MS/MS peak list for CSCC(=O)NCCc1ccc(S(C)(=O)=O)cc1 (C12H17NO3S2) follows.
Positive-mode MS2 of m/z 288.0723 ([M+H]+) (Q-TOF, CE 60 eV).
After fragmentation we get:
77.039 100
78.046 29
78.985 5
91.054 63
92.062 3
93.070 29
102.045 3
103.054 92
104.062 57
121.064 48
Ion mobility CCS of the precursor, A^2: 161.1
